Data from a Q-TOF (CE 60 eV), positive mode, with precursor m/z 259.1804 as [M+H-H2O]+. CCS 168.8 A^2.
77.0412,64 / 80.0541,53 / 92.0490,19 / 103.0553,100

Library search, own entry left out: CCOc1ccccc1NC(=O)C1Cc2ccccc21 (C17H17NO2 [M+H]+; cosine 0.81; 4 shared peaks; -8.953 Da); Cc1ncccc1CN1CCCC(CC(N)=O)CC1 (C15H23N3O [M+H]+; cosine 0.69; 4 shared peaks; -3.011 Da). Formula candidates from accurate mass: C16H24N2O2 (-0.3 ppm), C11H25ClN6 (+2.8 ppm), C14H29O3P (-6.3 ppm), C14H23F3N2 (+8.5 ppm); 9 CHNOPSFCl formulas within 10 ppm. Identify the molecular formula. C16H24N2O2. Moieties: alcohol, urea, benzene ring. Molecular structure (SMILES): CCC1(CNC(=O)NCc2cccc(CO)c2)CCC1.
